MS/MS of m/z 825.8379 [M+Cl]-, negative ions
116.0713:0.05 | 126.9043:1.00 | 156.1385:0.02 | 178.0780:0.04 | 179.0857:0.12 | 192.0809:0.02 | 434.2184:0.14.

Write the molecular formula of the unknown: C18H24I3N3O8. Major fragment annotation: 126.9043 I-; 116.0713 C5H10NO2-. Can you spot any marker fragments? 126.9043 = iodide. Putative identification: iopromide. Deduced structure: COCC(=O)Nc1c(I)c(C(=O)NCC(O)CO)c(I)c(C(=O)N(C)CC(O)CO)c1I. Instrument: Orbitrap ID-X. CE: stepped or merged NCE 15/20/60.
